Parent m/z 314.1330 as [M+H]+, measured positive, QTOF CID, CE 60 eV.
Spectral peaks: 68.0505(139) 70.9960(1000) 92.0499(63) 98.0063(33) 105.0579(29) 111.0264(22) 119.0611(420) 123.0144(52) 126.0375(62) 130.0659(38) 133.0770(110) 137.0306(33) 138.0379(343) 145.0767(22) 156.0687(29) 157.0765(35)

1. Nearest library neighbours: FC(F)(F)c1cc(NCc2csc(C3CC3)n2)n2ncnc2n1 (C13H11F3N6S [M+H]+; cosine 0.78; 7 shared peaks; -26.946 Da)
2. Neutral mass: 313.1249
3. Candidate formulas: C11H18F3N3O4 (+2.5 ppm), C17H19N3OS (+2.7 ppm), C12H25FNO3PS (-6.2 ppm); 35 CHNOPSFCl formulas within 10 ppm
4. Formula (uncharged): C17H19N3OS
5. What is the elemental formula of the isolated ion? C17H20N3OS+
6. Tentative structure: CC1CN(Cc2csc(C3CC3)n2)c2ccccc2NC1=O
